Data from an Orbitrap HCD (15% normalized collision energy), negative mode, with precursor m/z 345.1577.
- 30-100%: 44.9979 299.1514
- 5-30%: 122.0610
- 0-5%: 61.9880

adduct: [M+HCOO]-
formula: C16H20N4O2
neutral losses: CH2O2 (formic acid from the adduct) to 299.1514
smiles: COc1cccc(NC(=O)NC2CCCc3nn(C)cc32)c1
